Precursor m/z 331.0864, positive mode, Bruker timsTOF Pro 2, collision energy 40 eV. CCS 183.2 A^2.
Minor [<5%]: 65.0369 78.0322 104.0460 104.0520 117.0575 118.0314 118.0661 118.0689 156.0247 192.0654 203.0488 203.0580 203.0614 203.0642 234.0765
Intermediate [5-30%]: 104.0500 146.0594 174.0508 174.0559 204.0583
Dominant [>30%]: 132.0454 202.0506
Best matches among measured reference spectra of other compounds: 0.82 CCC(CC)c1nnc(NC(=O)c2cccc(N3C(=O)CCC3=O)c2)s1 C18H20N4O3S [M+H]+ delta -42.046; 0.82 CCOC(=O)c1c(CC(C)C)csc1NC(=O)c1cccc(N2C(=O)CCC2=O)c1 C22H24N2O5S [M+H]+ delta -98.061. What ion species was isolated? [M+H]+. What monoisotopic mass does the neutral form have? 330.0787. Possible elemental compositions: C13H8F2N8O (+0.6 ppm), C15H14N4O3S (+1.4 ppm), C12H13ClF2N6O (-4.9 ppm), C15H14F4N2S (-6.8 ppm); 84 CHNOPSFCl formulas within 10 ppm. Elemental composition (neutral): C15H14N4O3S. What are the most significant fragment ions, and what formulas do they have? 202.0506 C11H8NO3+, 174.0559 C10H8NO2+, 132.0454 C8H6NO+. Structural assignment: CCc1nnc(NC(=O)c2cccc(N3C(=O)CCC3=O)c2)s1.
